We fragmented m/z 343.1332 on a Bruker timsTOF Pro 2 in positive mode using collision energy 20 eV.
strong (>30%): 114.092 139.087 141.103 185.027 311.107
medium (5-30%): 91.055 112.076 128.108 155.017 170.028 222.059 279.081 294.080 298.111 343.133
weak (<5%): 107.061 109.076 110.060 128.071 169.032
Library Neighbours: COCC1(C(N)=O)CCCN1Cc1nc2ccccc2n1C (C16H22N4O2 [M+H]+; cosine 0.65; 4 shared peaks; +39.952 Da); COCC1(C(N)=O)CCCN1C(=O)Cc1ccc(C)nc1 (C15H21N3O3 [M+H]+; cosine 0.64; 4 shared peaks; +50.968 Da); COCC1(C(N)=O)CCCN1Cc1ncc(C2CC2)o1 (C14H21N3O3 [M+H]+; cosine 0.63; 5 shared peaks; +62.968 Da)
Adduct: [M+H]+
Formula: C15H22N2O5S
Neutral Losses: CH4O (methanol) to 311.107; CH3NO (formamide (or NH3 + CO)) to 298.111
Groups: amide; methoxy; sulfonamide; benzene ring; pyrrolidine
Smiles: COCc1ccccc1S(=O)(=O)N1CCCC1(COC)C(N)=O
Name: 2-(methoxymethyl)-1-[2-(methoxymethyl)benzenesulfonyl]pyrrolidine-2-carboxamide
